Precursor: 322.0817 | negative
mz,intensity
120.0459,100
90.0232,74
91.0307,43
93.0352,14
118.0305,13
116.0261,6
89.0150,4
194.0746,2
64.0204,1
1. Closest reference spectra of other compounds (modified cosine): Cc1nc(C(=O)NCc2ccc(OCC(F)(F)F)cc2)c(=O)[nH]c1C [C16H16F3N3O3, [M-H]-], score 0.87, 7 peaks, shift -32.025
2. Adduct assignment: [M-H]-
3. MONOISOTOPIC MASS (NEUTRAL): 323.0882
4. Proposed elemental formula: C15H12F3N3O2
5. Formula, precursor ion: C15H11F3N3O2-
6. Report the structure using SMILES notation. N#Cc1c[nH]c(C(=O)NCc2ccc(OCC(F)(F)F)cc2)c1
7. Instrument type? Bruker timsTOF Pro 2
8. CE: 60 eV
9. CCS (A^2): 179.5
